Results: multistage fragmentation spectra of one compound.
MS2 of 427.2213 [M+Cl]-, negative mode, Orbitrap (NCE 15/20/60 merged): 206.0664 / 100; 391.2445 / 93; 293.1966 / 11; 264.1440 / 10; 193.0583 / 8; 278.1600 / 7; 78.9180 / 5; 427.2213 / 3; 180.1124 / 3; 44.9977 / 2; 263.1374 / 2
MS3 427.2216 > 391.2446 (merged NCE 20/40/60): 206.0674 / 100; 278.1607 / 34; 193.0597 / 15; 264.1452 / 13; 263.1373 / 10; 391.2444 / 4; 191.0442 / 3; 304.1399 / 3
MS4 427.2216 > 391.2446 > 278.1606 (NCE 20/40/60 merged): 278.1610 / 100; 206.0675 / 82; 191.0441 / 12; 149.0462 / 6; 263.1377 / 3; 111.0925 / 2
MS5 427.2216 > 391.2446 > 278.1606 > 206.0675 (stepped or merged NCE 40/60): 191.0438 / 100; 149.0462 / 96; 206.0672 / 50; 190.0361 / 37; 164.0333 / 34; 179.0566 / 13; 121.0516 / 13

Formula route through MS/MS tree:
C19H32ClN6O3- -(ClH)-> C19H31N6O3- -(C6H11NO)-> C13H20N5O2- -(C5H12)-> C8H8N5O2-
Which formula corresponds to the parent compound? C19H32N6O3
What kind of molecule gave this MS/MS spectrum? Organoheterocyclic compounds > Imidazopyrimidines > Purines and purine derivatives
What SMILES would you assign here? CC(C)CCNC(=O)Cn1c(NCCC(C)C)nc2c1c(=O)n(C)c(=O)n2C
